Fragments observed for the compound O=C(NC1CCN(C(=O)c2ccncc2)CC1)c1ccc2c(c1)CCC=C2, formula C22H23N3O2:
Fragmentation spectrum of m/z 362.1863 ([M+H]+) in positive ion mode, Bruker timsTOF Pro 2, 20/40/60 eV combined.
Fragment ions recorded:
79.042 3 C5H5N+, 80.050 6 C5H6N+, 127.055 5 C10H7+, 128.063 16 C10H8+, 129.070 14 C10H9+, 135.056 9 C7H7N2O+, 157.066 100 C11H9O+, 189.103 4 C11H13N2O+, 362.187 53 C22H24N3O2+
Collision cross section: 200.8
